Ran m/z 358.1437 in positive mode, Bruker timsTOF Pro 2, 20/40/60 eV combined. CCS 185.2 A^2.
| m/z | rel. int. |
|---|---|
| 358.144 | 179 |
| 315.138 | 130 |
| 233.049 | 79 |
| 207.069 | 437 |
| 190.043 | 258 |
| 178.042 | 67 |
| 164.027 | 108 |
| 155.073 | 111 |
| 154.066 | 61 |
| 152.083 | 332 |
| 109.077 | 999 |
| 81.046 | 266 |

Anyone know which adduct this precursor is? [M+H]+
Theoretical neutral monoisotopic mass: 357.1356
Elemental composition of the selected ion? C18H21ClN5O+
Peak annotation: 233.049 C12H10ClN2O+, 207.069 C11H12ClN2+, 190.043 C11H9ClN+, 164.027 C9H7ClN+, 155.073 C11H9N+, 152.083 C7H10N3O+, 109.077 C6H9N2+, 81.046 C4H5N2+
Any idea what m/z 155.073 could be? C11H9N+
m/z 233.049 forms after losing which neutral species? C6H11N3
Provide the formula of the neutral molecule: C18H20ClN5O
Ring/double-bond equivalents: 11
Substructures: urea, benzene ring, indole, pyrazole, aryl chloride
Compound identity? 9-chloro-N-[(1-ethyl-1H-pyrazol-3-yl)methyl]-1H,2H,3H,4H-pyrazino[1,2-a]indole-2-carboxamide
Give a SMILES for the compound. N1(C(=O)NCc2ccn(CC)n2)CCn2c(cc3c(Cl)cccc32)C1
